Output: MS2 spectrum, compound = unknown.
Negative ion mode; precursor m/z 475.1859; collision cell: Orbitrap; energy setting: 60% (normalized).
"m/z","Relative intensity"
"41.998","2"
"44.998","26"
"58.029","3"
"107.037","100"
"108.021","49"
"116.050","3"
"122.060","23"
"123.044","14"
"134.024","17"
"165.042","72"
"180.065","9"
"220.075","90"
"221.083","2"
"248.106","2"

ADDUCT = [M+HCOO]-
FORMULA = C26H26N2O4
NAME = N-[2-(1H-indol-3-yl)-2-(4-methoxyphenyl)ethyl]-2-(4-methoxyphenoxy)acetamide
SMILES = COc1ccc(OCC(=O)NCC(c2ccc(OC)cc2)c2c[nH]c3ccccc23)cc1
